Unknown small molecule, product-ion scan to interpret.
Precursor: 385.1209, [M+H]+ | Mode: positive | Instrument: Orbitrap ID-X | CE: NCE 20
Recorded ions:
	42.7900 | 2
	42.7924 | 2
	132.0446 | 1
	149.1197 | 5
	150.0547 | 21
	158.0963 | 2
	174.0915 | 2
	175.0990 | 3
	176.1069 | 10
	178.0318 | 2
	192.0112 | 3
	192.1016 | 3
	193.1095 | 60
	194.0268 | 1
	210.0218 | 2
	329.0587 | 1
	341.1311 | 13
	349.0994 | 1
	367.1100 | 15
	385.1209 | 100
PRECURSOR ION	C20H21N2O4S+
FORMULA	C20H20N2O4S
RDBE	12
GROUPS	carboxylic acid; aniline nitrogen; sulfonamide; benzene ring; pyridine
SMILES	CCCCN(c1ccccc1C(=O)O)S(=O)(=O)c1cccc2cccnc12
